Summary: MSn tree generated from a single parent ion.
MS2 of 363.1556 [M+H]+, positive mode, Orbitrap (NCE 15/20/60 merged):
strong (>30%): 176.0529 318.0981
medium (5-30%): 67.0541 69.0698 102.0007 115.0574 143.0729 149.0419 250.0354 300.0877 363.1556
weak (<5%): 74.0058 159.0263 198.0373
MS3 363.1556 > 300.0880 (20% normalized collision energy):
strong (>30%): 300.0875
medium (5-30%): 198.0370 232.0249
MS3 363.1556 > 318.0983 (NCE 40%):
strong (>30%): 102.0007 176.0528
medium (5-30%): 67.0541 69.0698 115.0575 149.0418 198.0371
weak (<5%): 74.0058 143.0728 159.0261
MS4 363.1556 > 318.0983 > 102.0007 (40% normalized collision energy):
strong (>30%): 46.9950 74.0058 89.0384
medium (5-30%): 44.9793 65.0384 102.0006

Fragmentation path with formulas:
C19H27N2OS2+ -(C2H9NO)-> C17H18NS2+
C19H27N2OS2+ -(C2H7N)-> C17H20NOS2+ -(C14H16S)-> C3H4NOS+
Question: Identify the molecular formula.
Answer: C19H26N2OS2
Question: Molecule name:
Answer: N-[2-(1-benzothiophen-3-yl)-2-(dimethylamino)ethyl]-2-(cyclopentylsulfanyl)acetamide
Question: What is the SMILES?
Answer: CN(C)C(CNC(=O)CSC1CCCC1)c1csc2ccccc12
